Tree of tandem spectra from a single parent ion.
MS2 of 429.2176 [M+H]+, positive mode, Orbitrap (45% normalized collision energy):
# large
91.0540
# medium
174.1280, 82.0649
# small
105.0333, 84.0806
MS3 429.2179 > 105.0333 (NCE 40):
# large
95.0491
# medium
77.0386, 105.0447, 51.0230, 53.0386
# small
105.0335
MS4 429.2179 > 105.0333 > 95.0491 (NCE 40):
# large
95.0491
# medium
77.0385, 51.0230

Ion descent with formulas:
C27H29N2O3+ -(C20H24N2O2)-> C7H5O+
1. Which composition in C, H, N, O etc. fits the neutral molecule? C27H28N2O3
2. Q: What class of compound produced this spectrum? Benzene and substituted derivatives / Benzophenones
3. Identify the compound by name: AdipoRon
4. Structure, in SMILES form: C1CN(Cc2ccccc2)CCC1NC(=O)COc1ccc(C(=O)c2ccccc2)cc1
